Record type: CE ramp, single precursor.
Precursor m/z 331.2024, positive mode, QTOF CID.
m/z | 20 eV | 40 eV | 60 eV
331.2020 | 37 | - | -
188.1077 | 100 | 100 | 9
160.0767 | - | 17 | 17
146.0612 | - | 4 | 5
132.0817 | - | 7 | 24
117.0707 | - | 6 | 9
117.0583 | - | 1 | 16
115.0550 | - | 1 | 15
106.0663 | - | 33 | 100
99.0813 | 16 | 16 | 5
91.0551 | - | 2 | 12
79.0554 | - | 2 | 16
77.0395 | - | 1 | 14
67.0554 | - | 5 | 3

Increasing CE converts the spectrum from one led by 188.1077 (C12H14NO+) to one led by 106.0663 (C7H8N+).
{"adduct": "[M+H]+", "formula": "C19H26N2O3", "smiles": "COCC1(C(=O)NCc2cccc(NC(=O)C3CCC3)c2)CCC1"}
